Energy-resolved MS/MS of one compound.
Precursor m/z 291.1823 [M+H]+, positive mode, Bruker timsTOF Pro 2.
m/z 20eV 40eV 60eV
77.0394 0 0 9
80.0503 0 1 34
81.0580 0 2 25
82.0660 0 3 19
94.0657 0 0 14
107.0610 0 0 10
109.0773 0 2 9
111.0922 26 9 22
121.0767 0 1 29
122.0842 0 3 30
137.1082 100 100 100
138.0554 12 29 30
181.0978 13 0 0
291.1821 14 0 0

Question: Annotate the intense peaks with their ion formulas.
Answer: 181.0978 C9H13N2O2+, 138.0554 C7H8NO2+, 137.1082 C8H13N2+, 122.0842 C7H10N2+, 121.0767 C7H9N2+, 111.0922 C6H11N2+, 107.0610 C6H7N2+, 94.0657 C6H8N+
Question: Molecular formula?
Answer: C15H22N4O2
Question: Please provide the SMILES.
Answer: Cc1nn(C)c(C)c1C(C)NC(=O)c1ncoc1C(C)C
Question: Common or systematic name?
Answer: 5-(propan-2-yl)-N-[1-(1,3,5-trimethyl-1H-pyrazol-4-yl)ethyl]-1,3-oxazole-4-carboxamide
